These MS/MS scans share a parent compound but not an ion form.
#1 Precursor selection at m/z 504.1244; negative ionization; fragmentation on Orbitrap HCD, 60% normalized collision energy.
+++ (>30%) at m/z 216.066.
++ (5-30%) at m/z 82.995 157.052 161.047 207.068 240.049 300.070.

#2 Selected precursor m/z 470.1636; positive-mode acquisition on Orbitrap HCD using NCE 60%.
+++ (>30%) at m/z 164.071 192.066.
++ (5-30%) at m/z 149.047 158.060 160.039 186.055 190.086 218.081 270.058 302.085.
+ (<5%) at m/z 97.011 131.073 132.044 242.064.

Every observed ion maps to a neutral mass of 469.1550 from 504.1244 as [M+Cl]-, 469.1563 from 470.1636 as [M+H]+.
1. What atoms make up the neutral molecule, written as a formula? C25H27NO6S
2. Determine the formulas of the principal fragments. from the [M+Cl]- precursor, 300.070 C16H14NO3S-; 240.049 C14H10NOS-; 216.066 C12H10NO3-
3. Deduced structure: COC(=O)C1=C(C)NC2=C(C(=O)CC(c3cccs3)C2)C1c1ccc(OC)c(OC)c1OC
